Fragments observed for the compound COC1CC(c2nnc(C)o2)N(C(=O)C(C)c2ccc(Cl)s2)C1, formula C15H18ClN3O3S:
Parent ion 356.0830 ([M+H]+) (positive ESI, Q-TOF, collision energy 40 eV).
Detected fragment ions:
Weak [≤ 5 %]:
68.0506 / 85.0409 / 212.0301
Medium [5–30 %]:
109.0115 / 110.0189
Strong [> 30 %]:
100.0765 / 144.9881
